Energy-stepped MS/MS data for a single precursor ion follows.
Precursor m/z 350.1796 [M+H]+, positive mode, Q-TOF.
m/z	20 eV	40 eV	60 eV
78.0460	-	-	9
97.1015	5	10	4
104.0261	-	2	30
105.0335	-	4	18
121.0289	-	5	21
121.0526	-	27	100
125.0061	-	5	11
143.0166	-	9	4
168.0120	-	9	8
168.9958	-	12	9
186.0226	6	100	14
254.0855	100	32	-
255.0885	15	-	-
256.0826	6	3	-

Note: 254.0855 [C12H16NO3S+] is the top peak at low CE, replaced by 121.0526 [C7H7NO+] once the energy is high.
So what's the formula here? C19H27NO3S
Give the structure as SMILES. CC1(NC(=O)c2ccc(S(=O)(=O)C3CCCC3)cc2)CCCCC1
